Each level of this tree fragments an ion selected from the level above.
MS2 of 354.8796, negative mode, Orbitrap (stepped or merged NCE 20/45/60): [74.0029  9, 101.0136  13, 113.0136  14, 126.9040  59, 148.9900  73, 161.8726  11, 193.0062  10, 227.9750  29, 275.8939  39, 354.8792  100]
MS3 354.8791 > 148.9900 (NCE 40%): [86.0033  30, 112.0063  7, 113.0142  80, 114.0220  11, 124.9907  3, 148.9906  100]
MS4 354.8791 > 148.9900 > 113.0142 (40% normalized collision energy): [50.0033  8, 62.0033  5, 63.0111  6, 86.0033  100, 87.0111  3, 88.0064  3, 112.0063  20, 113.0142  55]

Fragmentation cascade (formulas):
C8H5ClIN2O2S- -(CH3IO2S)-> C7H2ClN2- -(ClH)-> C7HN2-
Ionized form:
[M-H]-
Formula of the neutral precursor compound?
C8H6ClIN2O2S
Structure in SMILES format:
CS(=O)(=O)c1nc2cc(I)c(Cl)cc2[nH]1
